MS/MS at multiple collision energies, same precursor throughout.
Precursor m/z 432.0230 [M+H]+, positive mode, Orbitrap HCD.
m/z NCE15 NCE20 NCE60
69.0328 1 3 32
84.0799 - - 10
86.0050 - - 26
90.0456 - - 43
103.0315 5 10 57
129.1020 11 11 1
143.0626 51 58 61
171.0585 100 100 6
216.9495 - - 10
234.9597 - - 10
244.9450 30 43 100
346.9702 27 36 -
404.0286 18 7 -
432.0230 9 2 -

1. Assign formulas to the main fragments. 404.0286 C14H19IN3OS+, 346.9702 C11H12IN2OS+, 171.0585 C7H11N2OS+, 143.0626 C6H11N2S+, 129.1020 C6H13N2O+, 103.0315 C3H7N2S+, 90.0456 C7H6+, 86.0050 C3H4NS+
2. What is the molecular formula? C15H18IN3O2S
3. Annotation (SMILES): CCC1C(=O)NCCN1C(=S)NC(=O)c1ccc(C)c(I)c1
